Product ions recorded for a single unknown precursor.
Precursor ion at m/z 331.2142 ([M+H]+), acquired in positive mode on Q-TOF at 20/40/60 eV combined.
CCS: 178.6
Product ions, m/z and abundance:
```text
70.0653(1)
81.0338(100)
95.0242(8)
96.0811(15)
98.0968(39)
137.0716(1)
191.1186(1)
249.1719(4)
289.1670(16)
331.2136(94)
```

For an [M+H]+ ion, the uncharged species has mass 331.2142 - 1.0073 = 330.2069 Da.
Mass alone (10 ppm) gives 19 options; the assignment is C18H26N4O2, error +4.1 ppm, RDBE 8.
Consistent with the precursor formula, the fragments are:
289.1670 C15H21N4O2+, loss of propene (C3H6)
249.1719 C13H21N4O+, loss of C5H6O
98.0968 C6H12N+, loss of C12H15N3O2
96.0811 C6H10N+, loss of C12H17N3O2
95.0242 C4H3N2O+, loss of C14H24N2O
81.0338 C5H5O+, loss of C13H22N4O
Proposed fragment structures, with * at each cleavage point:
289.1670 *n1nccc1C(=O)N(Cc1ccco1)C1CCN(C)CC1
249.1719 *N(C(=O)c1ccnn1C(C)C)C1CCN(C)CC1
98.0968 *C1CCN(C)CC1
96.0811 *C1CCN(C)CC1
Our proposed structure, CC(C)n1nccc1C(=O)N(Cc1ccco1)C1CCN(C)CC1, matches the formula C18H26N4O2.
